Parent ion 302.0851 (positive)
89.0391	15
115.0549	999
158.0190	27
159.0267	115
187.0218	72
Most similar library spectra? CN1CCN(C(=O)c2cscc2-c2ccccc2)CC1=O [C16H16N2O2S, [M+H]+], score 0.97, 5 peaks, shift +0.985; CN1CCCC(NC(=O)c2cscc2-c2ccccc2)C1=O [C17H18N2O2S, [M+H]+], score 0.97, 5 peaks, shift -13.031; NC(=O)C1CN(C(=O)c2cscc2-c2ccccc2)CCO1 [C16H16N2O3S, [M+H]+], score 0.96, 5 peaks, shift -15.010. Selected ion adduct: [M+H]+. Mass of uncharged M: 301.0773. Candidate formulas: C9H21ClN3O2PS (-0.8 ppm), C8H17ClFN5O2S (+0.9 ppm), C16H15NO3S (+1.9 ppm); 45 CHNOPSFCl formulas within 10 ppm. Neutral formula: C16H15NO3S. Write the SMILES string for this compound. O=C(O)C1CCN(C(=O)c2sccc2-c2ccccc2)C1. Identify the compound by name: 1-(3-phenylthiophene-2-carbonyl)pyrrolidine-3-carboxylic acid. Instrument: Bruker timsTOF Pro 2. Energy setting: 60 eV. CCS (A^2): 164.5.
